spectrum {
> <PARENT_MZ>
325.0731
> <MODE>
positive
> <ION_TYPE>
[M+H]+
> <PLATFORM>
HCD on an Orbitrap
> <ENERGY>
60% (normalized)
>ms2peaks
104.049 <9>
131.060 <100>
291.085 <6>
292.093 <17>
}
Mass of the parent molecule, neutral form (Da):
324.0657
Precursor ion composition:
C14H12F3N4S+
Can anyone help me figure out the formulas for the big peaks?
131.060 C8H7N2+
Assignment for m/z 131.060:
C8H7N2+
Neutral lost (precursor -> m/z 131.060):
C6H5F3N2S
Elemental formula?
C14H11F3N4S
How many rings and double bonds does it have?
10
Which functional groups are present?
thioether, benzene ring, imidazole, pyrimidine, trifluoromethyl
Structure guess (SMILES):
Cc1cc(C(F)(F)F)nc(SCc2nc3ccccc3[nH]2)n1
